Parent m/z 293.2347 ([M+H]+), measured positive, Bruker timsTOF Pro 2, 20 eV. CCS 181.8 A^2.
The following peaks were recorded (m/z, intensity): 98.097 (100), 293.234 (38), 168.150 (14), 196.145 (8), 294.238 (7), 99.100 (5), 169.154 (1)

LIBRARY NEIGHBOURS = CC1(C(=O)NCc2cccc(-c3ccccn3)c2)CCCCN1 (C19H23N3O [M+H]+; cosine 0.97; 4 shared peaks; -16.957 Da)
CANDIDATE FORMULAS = C14H33N2O2P (-1.9 ppm), C15H33ClN2O (-2.5 ppm), C16H28N4O (+3.8 ppm), C15H32O5 (+8.4 ppm); 7 CHNOPSFCl formulas within 10 ppm
FORMULA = C16H28N4O
FRAGMENTS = 196.145 C10H18N3O+; 168.150 C9H18N3+; 98.097 C6H12N+
SMILES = CCC1(C(=O)Nc2cnn(CCC(C)C)c2C)CCCN1
